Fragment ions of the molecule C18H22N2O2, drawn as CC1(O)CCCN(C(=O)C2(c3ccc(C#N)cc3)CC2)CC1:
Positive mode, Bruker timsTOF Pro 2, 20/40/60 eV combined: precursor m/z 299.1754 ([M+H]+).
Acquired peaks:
- 89.039   5
- 95.087   6
- 110.097   9
- 115.055   58
- 116.051   31
- 140.051   23
- 142.066   100
- 170.061   26
- 199.087   3
- 253.171   5
- 281.165   56
Ion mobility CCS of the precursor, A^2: 173.8
